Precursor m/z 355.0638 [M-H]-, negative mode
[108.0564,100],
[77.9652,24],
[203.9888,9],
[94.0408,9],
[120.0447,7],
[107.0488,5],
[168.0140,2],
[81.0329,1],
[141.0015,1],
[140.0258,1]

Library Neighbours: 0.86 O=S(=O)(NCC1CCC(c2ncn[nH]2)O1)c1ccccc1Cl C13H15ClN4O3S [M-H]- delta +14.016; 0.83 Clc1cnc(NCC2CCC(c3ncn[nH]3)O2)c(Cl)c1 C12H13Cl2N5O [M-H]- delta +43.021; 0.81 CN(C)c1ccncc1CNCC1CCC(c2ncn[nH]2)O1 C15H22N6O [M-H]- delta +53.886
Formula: C14H17ClN4O3S
Smiles: Cc1cccc(Cl)c1S(=O)(=O)NCC1CCC(c2ncn[nH]2)O1
Instrument: Bruker timsTOF Pro 2
Collision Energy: 60 eV
Ccs: 173.7
